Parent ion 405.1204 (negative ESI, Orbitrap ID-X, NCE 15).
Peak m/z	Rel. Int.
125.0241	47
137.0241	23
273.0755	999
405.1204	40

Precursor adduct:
[M-H]-
What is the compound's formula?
C20H22O9
Identify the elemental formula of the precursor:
C20H21O9-
Predicted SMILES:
OCC1OC(Oc2cc(O)c3c(c2)OC(c2ccc(O)cc2)C(O)C3)C(O)C1O
